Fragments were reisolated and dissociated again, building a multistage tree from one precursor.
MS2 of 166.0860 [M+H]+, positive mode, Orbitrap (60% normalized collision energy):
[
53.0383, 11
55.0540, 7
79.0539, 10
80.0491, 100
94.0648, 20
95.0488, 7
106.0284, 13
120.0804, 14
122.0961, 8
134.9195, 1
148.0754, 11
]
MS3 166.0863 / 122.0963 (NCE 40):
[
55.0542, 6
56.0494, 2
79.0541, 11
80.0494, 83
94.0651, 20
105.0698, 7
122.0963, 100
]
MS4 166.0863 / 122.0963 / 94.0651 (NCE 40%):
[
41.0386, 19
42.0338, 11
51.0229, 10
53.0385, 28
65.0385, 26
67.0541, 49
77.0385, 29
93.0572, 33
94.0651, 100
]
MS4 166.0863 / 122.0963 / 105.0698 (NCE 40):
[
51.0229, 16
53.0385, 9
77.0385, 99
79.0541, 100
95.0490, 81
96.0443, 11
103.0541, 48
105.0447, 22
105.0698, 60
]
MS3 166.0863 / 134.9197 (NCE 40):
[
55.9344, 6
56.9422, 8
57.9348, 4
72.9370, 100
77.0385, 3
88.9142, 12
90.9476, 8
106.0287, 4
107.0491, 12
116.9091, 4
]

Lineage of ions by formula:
C9H12NO2+, minus CO2 gives C8H12N+, minus C2H4 gives C6H8N+
C9H12NO2+, minus CO2 gives C8H12N+, minus H3N gives C8H9+
1. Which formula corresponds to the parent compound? C9H11NO2
2. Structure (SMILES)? O=C(O)c1cc2n(c1)CCCC2
